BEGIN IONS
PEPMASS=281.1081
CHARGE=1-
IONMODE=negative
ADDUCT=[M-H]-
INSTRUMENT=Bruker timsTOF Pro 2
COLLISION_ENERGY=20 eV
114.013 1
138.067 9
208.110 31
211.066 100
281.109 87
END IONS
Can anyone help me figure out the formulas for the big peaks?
211.066 C8H11N4OS-
What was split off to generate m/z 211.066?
C4H6O
Elemental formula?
C12H18N4O2S
Calculate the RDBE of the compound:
6
What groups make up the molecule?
amide, pyrrolidine
Putative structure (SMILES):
CCCC(=O)N1CCCC1C(=O)Nc1nc(C)ns1
